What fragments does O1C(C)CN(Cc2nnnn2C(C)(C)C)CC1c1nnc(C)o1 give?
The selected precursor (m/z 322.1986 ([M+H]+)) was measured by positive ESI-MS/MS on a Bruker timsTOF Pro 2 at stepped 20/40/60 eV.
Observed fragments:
- 84.082,2 C5H10N+
- 100.077,3 C5H10NO+
- 111.056,13 C5H7N2O+
- 112.077,36 C6H10NO+
- 184.109,5 C8H14N3O2+
- 196.109,100 C9H14N3O2+
- 266.137,54 C10H16N7O2+
- 322.199,7 C14H24N7O2+
